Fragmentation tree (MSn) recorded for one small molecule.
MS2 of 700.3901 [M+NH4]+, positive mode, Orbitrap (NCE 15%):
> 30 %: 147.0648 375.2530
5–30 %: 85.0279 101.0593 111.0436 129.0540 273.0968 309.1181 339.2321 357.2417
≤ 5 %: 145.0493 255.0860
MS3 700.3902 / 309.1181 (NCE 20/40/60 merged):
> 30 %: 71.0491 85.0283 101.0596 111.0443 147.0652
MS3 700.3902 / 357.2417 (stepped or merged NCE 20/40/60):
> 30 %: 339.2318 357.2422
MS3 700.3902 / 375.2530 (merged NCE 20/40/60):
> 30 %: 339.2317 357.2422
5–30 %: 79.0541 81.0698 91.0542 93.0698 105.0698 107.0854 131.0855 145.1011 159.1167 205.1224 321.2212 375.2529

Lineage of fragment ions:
C35H58NO13+, minus C23H37NO4 gives C12H21O9+
C35H58NO13+, minus C12H25NO10 gives C23H33O3+
C35H58NO13+, minus C12H23NO9 gives C23H35O4+
FORMULA	C35H54O13
CLASS	Steroids and steroid derivatives / Steroid lactones
NP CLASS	Terpenoids; Steroids; Cardenolides
SMILES	CC1OC(OC2CCC3(C)C(CCC4C3CCC3(C)C(C5=CC(=O)OC5)CCC43O)C2)C(OC2OC(CO)C(O)C(O)C2O)C(O)C1O
REPORTED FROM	Digitalis lanata
